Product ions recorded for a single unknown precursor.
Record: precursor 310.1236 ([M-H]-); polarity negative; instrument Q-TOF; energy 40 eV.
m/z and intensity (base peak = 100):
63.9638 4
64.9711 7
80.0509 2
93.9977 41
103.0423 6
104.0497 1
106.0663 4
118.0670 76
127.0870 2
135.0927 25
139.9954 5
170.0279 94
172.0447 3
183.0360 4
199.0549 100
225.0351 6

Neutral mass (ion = [M-H]-): 310.1236 + 1.0073 = 311.1309 Da.
There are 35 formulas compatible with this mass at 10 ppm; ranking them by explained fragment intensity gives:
C14H21N3O3S +1.7 ppm, 100%
C8H22N7O2PS +5.0 ppm, 98%
C11H22FN3O4S -2.0 ppm, 97%
Rather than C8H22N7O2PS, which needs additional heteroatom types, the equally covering C14H21N3O3S is selected (+1.7 ppm, RDBE 6).
Fragment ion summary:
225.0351 C9H9N2O3S-, loss of C5H11N
199.0549 C8H11N2O2S-, loss of C6H9NO
170.0279 C7H8NO2S-, loss of C7H12N2O
135.0927 C8H11N2-, loss of C6H9NO3S
118.0670 C8H8N-, loss of C6H12N2O3S
93.9977 CH4NO2S-, loss of C13H16N2O
64.9711 HO2S-, loss of C14H19N3O
Bond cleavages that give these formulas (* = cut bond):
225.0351 *C(=O)NCc1ccc(S(=O)(=O)NC)cc1
199.0549 *NCc1ccc(S(=O)(=O)NC)cc1
170.0279 *c1ccc(S(=O)(=O)NC)cc1
93.9977 *S(=O)(=O)NC
Spectrum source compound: CNS(=O)(=O)c1ccc(CNC(=O)NCC2CCC2)cc1, C14H21N3O3S.
